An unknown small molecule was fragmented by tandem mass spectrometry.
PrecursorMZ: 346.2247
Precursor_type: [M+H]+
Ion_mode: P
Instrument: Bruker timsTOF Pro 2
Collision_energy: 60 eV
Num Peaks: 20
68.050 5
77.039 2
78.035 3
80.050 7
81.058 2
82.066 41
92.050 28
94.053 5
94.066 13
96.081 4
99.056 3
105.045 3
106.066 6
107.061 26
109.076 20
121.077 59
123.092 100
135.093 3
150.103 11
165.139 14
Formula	C18H27N5O2
Rdbe	8
Groups	alcohol, tertiary amine, aniline nitrogen, pyridine, pyrrolidine, pyrazole
Smiles	CC(C)N(C)c1ccc(CN2CC(O)C(Oc3cnn(C)c3)C2)cn1
